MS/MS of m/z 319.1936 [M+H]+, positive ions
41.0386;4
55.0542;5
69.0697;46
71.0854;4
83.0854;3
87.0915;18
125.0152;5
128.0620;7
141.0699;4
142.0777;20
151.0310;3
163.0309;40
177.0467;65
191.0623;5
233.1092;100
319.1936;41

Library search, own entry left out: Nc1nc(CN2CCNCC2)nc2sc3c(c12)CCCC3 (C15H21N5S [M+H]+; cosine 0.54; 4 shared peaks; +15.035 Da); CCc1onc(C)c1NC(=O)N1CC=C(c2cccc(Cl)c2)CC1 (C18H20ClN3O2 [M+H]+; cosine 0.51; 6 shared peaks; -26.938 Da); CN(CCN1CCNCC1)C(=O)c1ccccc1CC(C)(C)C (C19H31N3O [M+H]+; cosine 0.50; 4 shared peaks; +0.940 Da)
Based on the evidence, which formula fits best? C19H27ClN2
Can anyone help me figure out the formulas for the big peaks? 233.1092 C15H18Cl+, 177.0467 C11H10Cl+, 163.0309 C10H8Cl+, 142.0777 C11H10+, 69.0697 C5H9+
Identify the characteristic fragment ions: 125.0152 = chlorobenzyl, 69.0697 = prenyl cation
Which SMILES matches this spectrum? CC1(C)CCC(CN2CCNCC2)=C(c2ccc(Cl)cc2)C1
MS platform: Orbitrap ID-X
Which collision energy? merged NCE 20/30/60
